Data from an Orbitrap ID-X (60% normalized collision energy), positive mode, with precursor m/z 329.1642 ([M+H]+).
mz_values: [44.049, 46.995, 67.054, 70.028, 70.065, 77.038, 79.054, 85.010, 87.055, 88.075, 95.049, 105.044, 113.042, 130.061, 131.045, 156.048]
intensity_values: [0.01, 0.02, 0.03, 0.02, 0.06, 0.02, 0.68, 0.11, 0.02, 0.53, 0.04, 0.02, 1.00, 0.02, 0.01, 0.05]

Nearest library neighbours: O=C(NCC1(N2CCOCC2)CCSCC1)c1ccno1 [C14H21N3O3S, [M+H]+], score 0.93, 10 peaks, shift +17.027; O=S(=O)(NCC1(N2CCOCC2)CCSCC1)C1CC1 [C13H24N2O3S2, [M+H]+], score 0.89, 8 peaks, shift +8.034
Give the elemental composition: C14H24N4O3S
What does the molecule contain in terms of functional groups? imide, tertiary amine, urea, thioether, morpholine
In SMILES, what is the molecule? C1CN(C2(CNC(=O)N3CCNC3=O)CCSCC2)CCO1
